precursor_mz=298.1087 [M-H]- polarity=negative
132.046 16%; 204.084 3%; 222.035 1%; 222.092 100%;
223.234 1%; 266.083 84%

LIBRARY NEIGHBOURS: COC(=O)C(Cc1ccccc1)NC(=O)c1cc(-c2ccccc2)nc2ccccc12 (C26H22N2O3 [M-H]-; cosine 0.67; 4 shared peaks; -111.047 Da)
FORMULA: C17H17NO4
SMILES: c1cccc(NC(=O)c2ccoc2C2CC2)c1CC(=O)OC
INSTRUMENT: Bruker timsTOF Pro 2
COLLISION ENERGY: 20 eV
CCS: 172.2
